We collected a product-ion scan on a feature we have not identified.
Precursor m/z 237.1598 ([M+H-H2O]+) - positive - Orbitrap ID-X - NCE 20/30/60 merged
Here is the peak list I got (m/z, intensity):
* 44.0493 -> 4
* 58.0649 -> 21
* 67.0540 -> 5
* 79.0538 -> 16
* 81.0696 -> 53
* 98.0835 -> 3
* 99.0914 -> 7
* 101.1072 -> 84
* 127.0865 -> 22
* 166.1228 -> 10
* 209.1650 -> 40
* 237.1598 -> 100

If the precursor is [M+H-H2O]+, then M = 237.1598 + 17.0033 = 254.1631 Da.
Only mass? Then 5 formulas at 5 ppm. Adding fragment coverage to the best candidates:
C13H22N2O3 +0.2 ppm, 100%
C8H23ClN6O +3.5 ppm, 45%
C7H23N6O2P +4.2 ppm, 79%
C10H23FN2O4 -4.3 ppm, 45%
With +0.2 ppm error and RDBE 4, C13H22N2O3 fits the fragments better than the alternatives.
Fragment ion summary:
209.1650 C12H21N2O+, loss of carbon monoxide (CO)
166.1228 C10H16NO+, loss of C3H5NO
127.0865 C6H11N2O+, loss of C7H10O
101.1072 C5H13N2+, loss of C8H8O2
99.0914 C5H11N2+, loss of C8H10O2
81.0696 C6H9+, loss of C7H12N2O2
79.0538 C6H7+, loss of C7H14N2O2
67.0540 C5H7+, loss of C8H14N2O2
58.0649 C3H8N+, loss of C10H13NO2
Structural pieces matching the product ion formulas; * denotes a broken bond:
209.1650 *C1(CC(=O)N2CCN(C)CC2)CCCC1
127.0865 *C(=O)N1CCN(C)CC1
101.1072 *N1CCN(C)CC1
99.0914 *N1CCN(C)CC1
Verdict: CN1CCN(C(=O)CC2(C(=O)O)CCCC2)CC1 (formula C13H22N2O3).
